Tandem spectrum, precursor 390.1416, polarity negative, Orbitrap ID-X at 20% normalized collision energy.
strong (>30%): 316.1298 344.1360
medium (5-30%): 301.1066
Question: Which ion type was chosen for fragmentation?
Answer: [M+HCOO]-
Question: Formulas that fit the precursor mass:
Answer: C16H19N5O4 (-0.9 ppm), C11H20ClN9O2 (+1.6 ppm), C18H26Cl2FN (+2.2 ppm); 28 CHNOPSFCl formulas within 5 ppm
Question: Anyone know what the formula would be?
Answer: C16H19N5O4
Question: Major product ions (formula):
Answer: 344.1360 C16H18N5O4-
Question: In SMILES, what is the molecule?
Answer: COc1ccc(C(=O)NC2CCC(C(=O)O)CC2)cc1-n1cnnn1
